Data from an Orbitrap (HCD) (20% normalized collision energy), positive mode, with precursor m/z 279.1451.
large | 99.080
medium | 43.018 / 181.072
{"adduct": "[M+H]+", "candidate_formulas": "C13H18N4O3 (-0.2 ppm), C11H20F2N4S (+0.5 ppm), C13H26O2S2 (+1.4 ppm); 7 CHNOPSFCl formulas within 5 ppm", "formula": "C13H18N4O3", "fragments": "181.072 C7H9N4O2+; 99.080 C6H11O+; 43.018 C2H3O+", "class": "Organoheterocyclic compounds > Imidazopyrimidines", "smiles": "CC(=O)CCCCOc1nc(=O)n(C)c2ncn(C)c12"}
